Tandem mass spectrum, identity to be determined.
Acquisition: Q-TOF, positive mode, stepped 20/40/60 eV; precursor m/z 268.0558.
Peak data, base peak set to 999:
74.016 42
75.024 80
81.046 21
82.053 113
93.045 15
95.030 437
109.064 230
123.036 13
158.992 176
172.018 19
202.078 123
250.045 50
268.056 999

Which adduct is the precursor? [M+H]+. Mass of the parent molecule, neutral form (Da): 267.0478. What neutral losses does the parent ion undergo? H2O (water) to 250.045. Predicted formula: C11H10FN3O2S. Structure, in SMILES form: Cc1ccnc(NS(=O)(=O)c2cccc(F)c2)n1.
